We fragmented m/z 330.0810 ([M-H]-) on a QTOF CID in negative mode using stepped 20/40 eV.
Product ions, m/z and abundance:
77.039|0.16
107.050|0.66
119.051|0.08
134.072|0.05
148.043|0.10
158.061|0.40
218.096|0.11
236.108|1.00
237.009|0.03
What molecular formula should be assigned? C17H17NO4S. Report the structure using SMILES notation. CN(C(=O)c1cccc(CO)c1)C1CS(=O)(=O)c2ccccc21.
